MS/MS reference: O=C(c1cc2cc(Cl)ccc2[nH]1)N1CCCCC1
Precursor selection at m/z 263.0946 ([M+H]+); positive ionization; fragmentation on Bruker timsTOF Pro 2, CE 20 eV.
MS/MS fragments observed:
69.072	0.03 C5H9+
86.098	0.15 C5H12N+
112.077	1.00 C6H10NO+
178.007	0.17 C9H5ClNO+
263.096	0.60 C14H16ClN2O+
Ion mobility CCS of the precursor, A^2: 162.3
